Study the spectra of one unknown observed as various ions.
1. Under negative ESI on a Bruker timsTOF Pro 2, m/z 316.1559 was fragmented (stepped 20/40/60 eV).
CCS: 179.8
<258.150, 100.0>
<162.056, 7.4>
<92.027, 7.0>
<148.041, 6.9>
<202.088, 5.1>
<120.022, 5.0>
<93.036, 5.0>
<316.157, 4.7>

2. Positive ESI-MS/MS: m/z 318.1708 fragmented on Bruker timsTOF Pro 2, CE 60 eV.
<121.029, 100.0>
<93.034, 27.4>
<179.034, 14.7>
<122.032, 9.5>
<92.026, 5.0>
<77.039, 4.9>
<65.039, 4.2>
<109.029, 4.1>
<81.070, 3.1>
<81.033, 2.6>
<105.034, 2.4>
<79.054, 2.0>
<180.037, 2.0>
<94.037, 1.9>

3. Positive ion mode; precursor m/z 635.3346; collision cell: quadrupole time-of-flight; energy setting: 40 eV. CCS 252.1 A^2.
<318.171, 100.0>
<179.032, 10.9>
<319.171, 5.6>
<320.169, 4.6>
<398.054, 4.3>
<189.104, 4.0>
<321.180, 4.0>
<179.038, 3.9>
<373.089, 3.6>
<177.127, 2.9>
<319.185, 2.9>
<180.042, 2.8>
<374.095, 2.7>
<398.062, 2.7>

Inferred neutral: 317.1632 from 316.1559 as [M-H]-; 317.1635 from 318.1708 as [M+H]+; 317.1637 from 635.3346 as [2M+H]+
Formula	C18H23NO4
Fragments	from the [M+H]+ precursor, 179.034 C9H7O4+; 121.029 C7H5O2+; 93.034 C6H5O+; 92.026 C6H4O+; 77.039 C6H5+
Smiles	CC=CCC1CCCN(C(=O)c2ccc(OCC(=O)O)cc2)C1
Name	2-{4-[3-(but-2-en-1-yl)piperidine-1-carbonyl]phenoxy}acetic acid
